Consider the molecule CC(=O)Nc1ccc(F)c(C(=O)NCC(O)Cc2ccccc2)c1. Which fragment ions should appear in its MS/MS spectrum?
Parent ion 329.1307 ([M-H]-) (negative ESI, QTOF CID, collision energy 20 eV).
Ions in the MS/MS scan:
[152.0520  84 (C8H7FNO-); 176.0703  11 (C10H10NO2-); 189.0678  26; 217.0618  100 (C11H9N2O3-); 237.0683  52 (C11H10FN2O3-); 309.1254  21 (C18H17N2O3-); 311.1206  14 (C18H16FN2O2-); 329.1311  27 (C18H18FN2O3-)]
